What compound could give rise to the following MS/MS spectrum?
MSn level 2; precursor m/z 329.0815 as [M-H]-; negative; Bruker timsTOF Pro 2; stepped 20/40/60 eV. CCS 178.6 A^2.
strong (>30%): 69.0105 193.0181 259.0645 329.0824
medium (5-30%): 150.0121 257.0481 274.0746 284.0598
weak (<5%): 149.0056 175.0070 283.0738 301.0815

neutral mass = 330.0884
precursor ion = C16H14ClN4O2-
fragments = 259.0645 C14H12ClN2O-; 193.0181 C9H6ClN2O-; 69.0105 C2HN2O-
formula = C16H15ClN4O2
rdbe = 11
groups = amide, benzene ring, indole, piperidine, aryl chloride
smiles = C1CCC(c2ncon2)N(C(=O)c2cc3cc(Cl)ccc3[nH]2)C1
name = 5-chloro-2-[2-(1,2,4-oxadiazol-3-yl)piperidine-1-carbonyl]-1H-indole
